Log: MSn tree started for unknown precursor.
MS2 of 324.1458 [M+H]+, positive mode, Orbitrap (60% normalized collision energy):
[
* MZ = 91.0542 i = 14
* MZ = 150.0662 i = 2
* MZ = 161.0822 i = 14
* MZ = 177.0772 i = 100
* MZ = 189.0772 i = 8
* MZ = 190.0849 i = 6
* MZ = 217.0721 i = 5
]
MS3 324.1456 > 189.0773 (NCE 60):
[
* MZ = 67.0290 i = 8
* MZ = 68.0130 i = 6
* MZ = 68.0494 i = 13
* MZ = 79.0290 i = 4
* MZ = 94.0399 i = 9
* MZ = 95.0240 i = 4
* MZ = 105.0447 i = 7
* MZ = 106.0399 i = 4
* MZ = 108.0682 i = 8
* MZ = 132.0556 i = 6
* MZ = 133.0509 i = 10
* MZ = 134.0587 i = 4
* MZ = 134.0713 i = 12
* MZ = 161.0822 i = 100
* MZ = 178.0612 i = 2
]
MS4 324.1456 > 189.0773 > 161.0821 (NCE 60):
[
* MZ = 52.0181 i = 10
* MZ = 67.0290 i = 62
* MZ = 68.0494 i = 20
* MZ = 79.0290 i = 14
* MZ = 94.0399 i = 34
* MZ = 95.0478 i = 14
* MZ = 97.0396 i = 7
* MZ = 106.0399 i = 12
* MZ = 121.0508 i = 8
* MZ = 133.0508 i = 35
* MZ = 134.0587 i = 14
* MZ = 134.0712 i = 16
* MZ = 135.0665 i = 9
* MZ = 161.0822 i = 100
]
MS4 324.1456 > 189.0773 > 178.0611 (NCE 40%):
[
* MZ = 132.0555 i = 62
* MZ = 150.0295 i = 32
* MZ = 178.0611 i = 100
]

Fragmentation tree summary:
C17H18N5O2+ -(C8H9NO)-> C9H9N4O+ -(CO)-> C8H9N4+
Question: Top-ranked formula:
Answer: C17H17N5O2
Question: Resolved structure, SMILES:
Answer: N(Cc1ccccc1)C(=O)Cn1cnc2nc3n(c2c1=O)CCC3
